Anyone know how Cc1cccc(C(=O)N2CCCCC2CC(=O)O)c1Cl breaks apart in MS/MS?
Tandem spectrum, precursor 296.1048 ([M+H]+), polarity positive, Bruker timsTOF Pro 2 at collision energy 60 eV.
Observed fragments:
intense (over 30%): 125.016; 153.011
moderate (5 to 30%): 89.039; 99.000
Ion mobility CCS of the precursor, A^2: 160.9
